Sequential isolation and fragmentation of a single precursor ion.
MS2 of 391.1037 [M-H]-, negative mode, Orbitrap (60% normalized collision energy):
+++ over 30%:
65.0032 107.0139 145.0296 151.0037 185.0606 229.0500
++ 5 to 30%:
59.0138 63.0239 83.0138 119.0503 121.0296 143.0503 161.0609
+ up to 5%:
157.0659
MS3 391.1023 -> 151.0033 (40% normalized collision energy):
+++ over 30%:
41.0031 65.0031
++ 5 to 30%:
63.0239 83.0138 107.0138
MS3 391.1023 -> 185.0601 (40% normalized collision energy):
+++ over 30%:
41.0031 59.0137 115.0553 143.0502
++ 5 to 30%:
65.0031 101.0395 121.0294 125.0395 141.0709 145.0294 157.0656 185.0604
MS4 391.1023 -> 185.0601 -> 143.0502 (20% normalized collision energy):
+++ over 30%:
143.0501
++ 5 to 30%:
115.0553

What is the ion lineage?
C19H19O9- -(C12H16O5)-> C7H3O4-
C19H19O9- -(C7H10O7)-> C12H9O2- -(C2H2O)-> C10H7O-
- Formula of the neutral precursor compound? C19H20O9
- Pathway, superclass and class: Polyketides > Phloroglucinols
- What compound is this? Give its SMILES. O=C(c1ccccc1)c1c(O)cc(O)cc1OC1OC(CO)C(O)C(O)C1O
- What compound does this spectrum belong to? garcimangosone D
